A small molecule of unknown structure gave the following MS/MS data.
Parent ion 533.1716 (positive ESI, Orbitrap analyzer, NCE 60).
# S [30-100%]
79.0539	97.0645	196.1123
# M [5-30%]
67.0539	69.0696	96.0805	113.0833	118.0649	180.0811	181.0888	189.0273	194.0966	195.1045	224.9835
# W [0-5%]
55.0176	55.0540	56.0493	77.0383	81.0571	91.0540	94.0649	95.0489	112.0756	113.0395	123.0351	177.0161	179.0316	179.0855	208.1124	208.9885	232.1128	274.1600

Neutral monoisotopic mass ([M+H]+): 533.1716 - 1.0073 = 532.1643 Da
Q: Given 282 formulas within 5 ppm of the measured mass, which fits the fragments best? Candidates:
C27H27F3N2O4S -0.1 ppm, 100%
C19H23F3N8O7 +0.3 ppm, 100%
C25H29F5N2OS2 +0.3 ppm, 100%
C20H27F2N6O7P -0.7 ppm, 100%
Coverage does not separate C27H27F3N2O4S from C19H23F3N8O7; the formula is C27H27F3N2O4S (-0.1 ppm, RDBE 14).
Which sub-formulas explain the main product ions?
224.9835 C7H4F3O3S+, loss of C20H24N2O
196.1123 C14H14N+, loss of C13H14F3NO4S
194.0966 C14H12N+, loss of C13H16F3NO4S
180.0811 C13H10N+, loss of C14H18F3NO4S
97.0645 C6H9O+, loss of C21H19F3N2O3S
96.0805 C6H10N+, loss of C21H18F3NO4S
79.0539 C6H7+, loss of C21H21F3N2O4S
69.0696 C5H9+, loss of C22H19F3N2O4S
67.0539 C5H7+, loss of C22H21F3N2O4S
Fragment-to-structure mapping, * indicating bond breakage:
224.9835 *S(=O)(=O)c1ccc(OC(F)(F)F)cc1
196.1123 *N1c2ccccc2CCc2ccccc21
194.0966 *N1c2ccccc2CCc2ccccc21
97.0645 *C1CCCC(*)C1O
We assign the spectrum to SMAP-2, formula C27H27F3N2O4S, SMILES O=S(=O)(NC1CCCC(N2c3ccccc3CCc3ccccc32)C1O)c1ccc(OC(F)(F)F)cc1.
